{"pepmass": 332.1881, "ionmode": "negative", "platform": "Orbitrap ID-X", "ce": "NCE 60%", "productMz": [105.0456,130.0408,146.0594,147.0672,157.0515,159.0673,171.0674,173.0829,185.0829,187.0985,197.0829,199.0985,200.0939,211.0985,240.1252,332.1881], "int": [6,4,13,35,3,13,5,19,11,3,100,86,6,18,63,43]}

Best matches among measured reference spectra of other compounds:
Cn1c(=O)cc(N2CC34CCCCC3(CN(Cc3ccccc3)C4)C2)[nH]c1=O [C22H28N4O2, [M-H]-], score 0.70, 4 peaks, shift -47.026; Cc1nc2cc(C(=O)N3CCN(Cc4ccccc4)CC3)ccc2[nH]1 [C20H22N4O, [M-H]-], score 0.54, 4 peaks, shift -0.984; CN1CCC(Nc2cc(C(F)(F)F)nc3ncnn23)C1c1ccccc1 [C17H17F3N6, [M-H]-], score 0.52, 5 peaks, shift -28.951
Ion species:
[M-H]-
Empirical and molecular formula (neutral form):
C20H23N5
Exercise: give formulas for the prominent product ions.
240.1252 C13H14N5-, 199.0985 C11H11N4-, 197.0829 C11H9N4-, 173.0829 C9H9N4-, 147.0672 C7H7N4-
Structural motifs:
tertiary amine, benzene ring, pyrrolidine, pyrimidine
What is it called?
2-benzyl-5-{6-methyl-5H-pyrrolo[3,2-d]pyrimidin-4-yl}-octahydropyrrolo[3,4-c]pyrrole
What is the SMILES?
C1C2CN(c3ncnc4cc(C)[nH]c34)CC2CN1Cc1ccccc1
